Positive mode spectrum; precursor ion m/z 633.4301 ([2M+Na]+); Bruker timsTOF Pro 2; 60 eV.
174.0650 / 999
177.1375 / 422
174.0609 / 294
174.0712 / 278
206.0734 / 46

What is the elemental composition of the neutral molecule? C16H27N5O
Which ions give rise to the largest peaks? 174.0650 C9H8N3O+
Please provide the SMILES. Cc1cnn(CCNC(=O)N2CCN(C3CC3)CC(C)C2)c1
